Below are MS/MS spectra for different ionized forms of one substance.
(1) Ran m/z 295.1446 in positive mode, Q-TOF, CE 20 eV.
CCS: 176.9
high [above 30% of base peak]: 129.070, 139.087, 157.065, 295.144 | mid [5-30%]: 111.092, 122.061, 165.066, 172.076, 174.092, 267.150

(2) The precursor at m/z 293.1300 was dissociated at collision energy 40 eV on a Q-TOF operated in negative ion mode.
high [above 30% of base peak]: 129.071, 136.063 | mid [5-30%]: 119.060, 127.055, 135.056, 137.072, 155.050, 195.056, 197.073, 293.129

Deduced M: 294.1373 from 295.1446 as [M+H]+; 294.1373 from 293.1300 as [M-H]-.
Which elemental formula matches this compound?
C18H18N2O2
Give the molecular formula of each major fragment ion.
from the [M+H]+ precursor, 174.092 C11H12NO+; 165.066 C8H9N2O2+; 157.065 C11H9O+; 139.087 C7H11N2O+; 129.070 C10H9+
What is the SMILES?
C12c3ccccc3CC1C2C(=O)Nc1noc2c1CCCC2
